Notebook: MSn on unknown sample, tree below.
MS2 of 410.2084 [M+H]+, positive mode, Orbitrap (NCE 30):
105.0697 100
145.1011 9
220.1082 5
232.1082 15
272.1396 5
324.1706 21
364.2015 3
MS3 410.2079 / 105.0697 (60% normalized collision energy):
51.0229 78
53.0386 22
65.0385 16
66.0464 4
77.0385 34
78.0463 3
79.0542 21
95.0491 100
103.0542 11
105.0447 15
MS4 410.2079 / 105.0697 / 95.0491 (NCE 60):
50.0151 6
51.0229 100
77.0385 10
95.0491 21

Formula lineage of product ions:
C23H28N3O4+, minus C15H19N3O4 gives C8H9+
Determine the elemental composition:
C23H27N3O4
Structural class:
Benzene and substituted derivatives / Phenoxyacetic acid derivatives
Annotated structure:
Cc1ccc(Cn2nc(CCCc3ccc(OC(C)(C)C(=O)O)cc3)[nH]c2=O)cc1
